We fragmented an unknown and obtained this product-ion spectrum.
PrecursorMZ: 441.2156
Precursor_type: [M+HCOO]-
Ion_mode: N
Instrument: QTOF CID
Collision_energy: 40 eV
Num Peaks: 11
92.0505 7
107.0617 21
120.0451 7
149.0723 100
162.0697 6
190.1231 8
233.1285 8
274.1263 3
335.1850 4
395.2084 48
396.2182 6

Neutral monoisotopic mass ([M+HCOO]-): 441.2156 - 44.9982 = 396.2174 Da
Formula: C22H28N4O3, +3.2 ppm, RDBE 11 (one of 63 candidates at 10 ppm).
Reading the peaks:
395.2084 C22H27N4O3-, loss of formic acid from the adduct (CH2O2)
233.1285 C13H17N2O2-, loss of C10H12N2O3
190.1231 C12H16NO-, loss of C11H13N3O4
149.0723 C8H9N2O-, loss of C15H20N2O4
107.0617 C6H7N2-, loss of C17H22N2O5
Which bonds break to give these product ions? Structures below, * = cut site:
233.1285 *N(*)C(=O)c1ccc(C(=O)NCC(C)(C)C)cc1
190.1231 *c1ccc(C(=O)NCC(C)(C)C)cc1
149.0723 *CC1CCC1(*)c1nnc(C)o1
Taken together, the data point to C12(c3nnc(C)o3)CCC1CCN2C(=O)c1ccc(C(=O)NCC(C)(C)C)cc1 (C22H28N4O3).
